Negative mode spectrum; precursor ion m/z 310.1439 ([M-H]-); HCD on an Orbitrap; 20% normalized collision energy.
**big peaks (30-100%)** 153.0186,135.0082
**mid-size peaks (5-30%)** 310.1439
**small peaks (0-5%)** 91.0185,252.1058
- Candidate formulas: C13H22N5O2P (+0.2 ppm), C14H22ClN5O (-0.4 ppm), C19H21NO3 (-3.1 ppm), C10H23FN5O3P (-3.5 ppm), C11H23ClFN5O2 (-4.0 ppm); 15 CHNOPSFCl formulas within 5 ppm
- Which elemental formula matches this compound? C19H21NO3
- Proposed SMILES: O=C(c1ccc(O)cc1O)N1CCCCC1Cc1ccccc1
